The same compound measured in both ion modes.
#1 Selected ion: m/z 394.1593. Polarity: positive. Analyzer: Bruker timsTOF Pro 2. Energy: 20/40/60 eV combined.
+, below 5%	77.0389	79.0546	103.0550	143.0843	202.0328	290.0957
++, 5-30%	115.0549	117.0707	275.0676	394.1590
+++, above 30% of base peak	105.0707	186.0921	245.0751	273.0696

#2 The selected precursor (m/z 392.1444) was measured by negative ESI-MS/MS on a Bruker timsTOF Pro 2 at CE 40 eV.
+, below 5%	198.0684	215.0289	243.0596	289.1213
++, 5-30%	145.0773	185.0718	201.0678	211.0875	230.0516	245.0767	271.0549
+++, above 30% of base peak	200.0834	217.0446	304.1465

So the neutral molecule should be 393.1520 from 394.1593 as [M+H]+, 393.1517 from 392.1444 as [M-H]-.
{"formula": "C22H23N3O2S", "fragments": "from the [M+H]+ precursor, 245.0751 C13H13N2OS+, 202.0328 C11H8NOS+, 105.0707 C8H9+, 79.0546 C6H7+, 77.0389 C6H5+", "smiles": "Cc1c(-c2ccccc2)[nH]c(SC(C)C(=O)NC(C)c2ccccc2)nc1=O", "name": "2-[(5-methyl-4-oxo-6-phenyl-1,4-dihydropyrimidin-2-yl)sulfanyl]-N-(1-phenylethyl)propanamide"}
